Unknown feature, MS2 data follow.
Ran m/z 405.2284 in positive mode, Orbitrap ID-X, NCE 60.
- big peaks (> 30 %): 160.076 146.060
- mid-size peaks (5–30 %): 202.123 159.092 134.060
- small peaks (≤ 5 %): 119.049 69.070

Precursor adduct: [M+H]+
Elemental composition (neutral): C24H28N4O2
Can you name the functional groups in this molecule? amide; lactam; benzene ring; imidazole
Structure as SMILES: c12ccccc1[nH]c(CCCNC(=O)C(CC(C)C)N1Cc3ccccc3C1=O)n2
Which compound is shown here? N-[3-(1H-benzimidazol-2-yl)propyl]-4-methyl-2-(1-oxo-1,3-dihydro-2H-isoindol-2-yl)pentanamide
